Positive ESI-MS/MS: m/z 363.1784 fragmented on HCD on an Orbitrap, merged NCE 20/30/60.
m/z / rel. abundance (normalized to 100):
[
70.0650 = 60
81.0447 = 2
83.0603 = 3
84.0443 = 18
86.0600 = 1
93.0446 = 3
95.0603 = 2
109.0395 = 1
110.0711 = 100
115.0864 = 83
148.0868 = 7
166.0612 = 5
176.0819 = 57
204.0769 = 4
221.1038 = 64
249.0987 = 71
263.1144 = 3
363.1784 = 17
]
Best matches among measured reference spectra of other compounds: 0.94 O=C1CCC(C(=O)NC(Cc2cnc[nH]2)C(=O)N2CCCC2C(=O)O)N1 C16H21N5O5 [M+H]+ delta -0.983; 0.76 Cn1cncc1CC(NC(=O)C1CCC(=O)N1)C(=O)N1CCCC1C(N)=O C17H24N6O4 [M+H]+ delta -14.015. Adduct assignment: [M+H]+. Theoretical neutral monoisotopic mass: 362.1703. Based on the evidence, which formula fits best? C16H22N6O4. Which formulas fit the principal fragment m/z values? 249.0987 C11H13N4O3+, 221.1038 C10H13N4O2+, 176.0819 C9H10N3O+, 148.0868 C8H10N3+, 115.0864 C5H11N2O+, 110.0711 C5H8N3+, 84.0443 C4H6NO+, 70.0650 C4H8N+. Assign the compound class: Amino acids, peptides, and analogues. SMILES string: NC(=O)C1CCCN1C(=O)C(Cc1cnc[nH]1)NC(=O)C1CCC(=O)N1. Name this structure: protirelin. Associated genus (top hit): Homo.
